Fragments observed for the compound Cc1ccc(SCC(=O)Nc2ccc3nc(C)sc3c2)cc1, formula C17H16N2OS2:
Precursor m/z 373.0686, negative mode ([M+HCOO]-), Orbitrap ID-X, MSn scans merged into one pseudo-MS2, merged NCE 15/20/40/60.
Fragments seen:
[m/z=123.027 i=100, m/z=137.043 i=15, m/z=163.022 i=24, m/z=163.034 i=26, m/z=179.995 i=6, m/z=189.013 i=12, m/z=194.010 i=20, m/z=327.063 i=82]
